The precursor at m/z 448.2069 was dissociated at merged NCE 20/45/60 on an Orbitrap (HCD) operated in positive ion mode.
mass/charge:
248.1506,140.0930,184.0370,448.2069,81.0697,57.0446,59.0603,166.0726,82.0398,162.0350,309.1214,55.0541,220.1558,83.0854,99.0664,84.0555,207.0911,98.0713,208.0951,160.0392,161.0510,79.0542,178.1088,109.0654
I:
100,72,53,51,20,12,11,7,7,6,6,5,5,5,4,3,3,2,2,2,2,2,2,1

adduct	[M+H]+
formula	C21H24F3N7O
rdbe	12
smiles	CNc1nc(C)nc(NC2CCCC(C(=O)NCc3ccc(C#N)cc3C(F)(F)F)C2)n1
